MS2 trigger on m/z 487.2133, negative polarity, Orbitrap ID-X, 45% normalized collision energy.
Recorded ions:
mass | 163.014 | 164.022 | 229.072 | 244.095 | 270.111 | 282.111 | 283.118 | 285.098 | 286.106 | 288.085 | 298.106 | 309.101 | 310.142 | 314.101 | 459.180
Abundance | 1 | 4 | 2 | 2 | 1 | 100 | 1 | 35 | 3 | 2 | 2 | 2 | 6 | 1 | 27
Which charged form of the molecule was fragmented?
[M-H]-
What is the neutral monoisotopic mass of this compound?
488.2206
Precursor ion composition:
C23H31N6O4S-
Which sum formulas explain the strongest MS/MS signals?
459.180 C21H27N6O4S-
Propose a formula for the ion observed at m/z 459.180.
C21H27N6O4S-
Parent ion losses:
C2H4 (ethylene) to 459.180
Based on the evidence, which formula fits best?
C23H32N6O4S
In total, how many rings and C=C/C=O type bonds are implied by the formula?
11
Q: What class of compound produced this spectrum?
Benzenesulfonamides
Structural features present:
tertiary amine; sulfonamide; benzene ring; piperazine; imidazole
Best-matching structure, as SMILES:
CCCc1nc(C)c2c(=O)nc(-c3cc(S(=O)(=O)N4CCN(CC)CC4)ccc3OCC)[nH]n12
